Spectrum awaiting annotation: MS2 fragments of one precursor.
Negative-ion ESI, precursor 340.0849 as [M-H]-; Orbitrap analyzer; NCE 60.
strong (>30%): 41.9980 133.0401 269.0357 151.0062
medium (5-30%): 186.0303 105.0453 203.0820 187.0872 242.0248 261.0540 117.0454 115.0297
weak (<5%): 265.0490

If [M-H]- is correct, the neutral compound is 340.0849 + 1.0073 = 341.0922 Da.
Taking C18H16ClN3O2 from the 39 candidates at 5 ppm (-2.7 ppm error, RDBE 12).
Fragment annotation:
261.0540 C15H7N3O2-, loss of C3H8Cl
186.0303 C9H4N3O2-, loss of C9H11Cl
151.0062 C7H4ClN2-, loss of C11H11NO2
117.0454 C7H5N2-, loss of C11H10ClNO2
115.0297 C7H3N2-, loss of C11H12ClNO2
41.9980 CNO-, loss of C17H15ClN2O; cyanate
On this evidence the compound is N-{4-[3-(4-chlorophenyl)-1,2,4-oxadiazol-5-yl]phenyl}-2-methylpropanamide (C18H16ClN3O2), SMILES CC(C)C(=O)Nc1ccc(-c2nc(-c3ccc(Cl)cc3)no2)cc1.
